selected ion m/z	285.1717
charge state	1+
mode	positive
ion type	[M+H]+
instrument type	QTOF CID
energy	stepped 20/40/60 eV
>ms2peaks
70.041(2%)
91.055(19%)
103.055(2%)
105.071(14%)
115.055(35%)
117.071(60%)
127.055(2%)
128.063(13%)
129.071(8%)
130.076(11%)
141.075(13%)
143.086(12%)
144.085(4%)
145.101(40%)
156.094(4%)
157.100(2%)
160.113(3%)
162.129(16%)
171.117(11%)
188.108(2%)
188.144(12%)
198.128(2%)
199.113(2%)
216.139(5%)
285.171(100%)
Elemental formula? C16H20N4O. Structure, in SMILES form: C(=O)(NCC1(c2ccccc2C)CC1)C(C)n1cncn1.
